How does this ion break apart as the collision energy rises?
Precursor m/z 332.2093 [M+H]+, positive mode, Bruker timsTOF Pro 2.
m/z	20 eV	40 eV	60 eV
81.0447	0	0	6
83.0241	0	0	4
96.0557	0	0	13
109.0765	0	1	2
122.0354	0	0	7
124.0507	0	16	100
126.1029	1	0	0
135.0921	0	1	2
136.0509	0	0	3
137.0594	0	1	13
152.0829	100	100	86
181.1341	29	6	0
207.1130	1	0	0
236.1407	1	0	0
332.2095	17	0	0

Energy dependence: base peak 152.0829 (C7H10N3O+) at low CE -> 124.0507 (C5H6N3O+) at high CE.
1. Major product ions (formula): 181.1341 C10H17N2O+, 152.0829 C7H10N3O+, 124.0507 C5H6N3O+, 96.0557 C4H6N3+
2. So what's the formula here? C17H25N5O2
3. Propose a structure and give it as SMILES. CCc1cc(NC(=O)C2CCCOC2c2cnn(CC)c2)n(C)n1
